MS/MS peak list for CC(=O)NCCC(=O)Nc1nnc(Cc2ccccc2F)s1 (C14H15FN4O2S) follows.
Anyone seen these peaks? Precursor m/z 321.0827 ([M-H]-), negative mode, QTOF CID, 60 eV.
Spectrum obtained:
abundant [over 30%]	112.0512
less abundant [5 to 30%]	72.9862 83.0245 [C3H3N2O-] 95.0251 [C4H3N2O-] 147.0149 154.0627
low abundance [up to 5%]	134.0406 155.0471
CCS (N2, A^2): 180.1
